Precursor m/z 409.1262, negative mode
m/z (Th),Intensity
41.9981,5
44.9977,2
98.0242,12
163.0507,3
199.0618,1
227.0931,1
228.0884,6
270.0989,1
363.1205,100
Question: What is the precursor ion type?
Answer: [M+HCOO]-
Question: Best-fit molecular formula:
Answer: C18H16N6O3
Question: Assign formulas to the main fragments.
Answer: 363.1205 C18H15N6O3-, 41.9981 CNO-
Question: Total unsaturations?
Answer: 14
Question: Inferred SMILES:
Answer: c1cn(-c2cc(CNC(=O)CCc3nc(-c4ccco4)no3)ccn2)cn1
Question: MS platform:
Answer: Orbitrap ID-X
Question: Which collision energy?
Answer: NCE 20
